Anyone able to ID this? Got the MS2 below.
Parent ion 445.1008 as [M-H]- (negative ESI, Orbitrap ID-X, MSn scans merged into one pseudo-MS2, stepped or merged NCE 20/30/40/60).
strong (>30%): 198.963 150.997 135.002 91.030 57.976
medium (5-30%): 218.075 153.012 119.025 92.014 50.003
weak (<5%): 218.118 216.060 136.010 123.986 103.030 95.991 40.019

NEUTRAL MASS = 446.1082
PRECURSOR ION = C20H21N4O4S2-
FRAGMENTS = 198.963 C6H3N2O2S2-; 135.002 C6H3N2S-; 57.976 CNS-
FORMULA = C20H22N4O4S2
RDBE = 12
GROUPS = amide, methoxy, sulfonamide, benzene ring, piperidine
SMILES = COc1cccc(CNC(=O)C2CCCN(S(=O)(=O)c3cccc4nsnc34)C2)c1
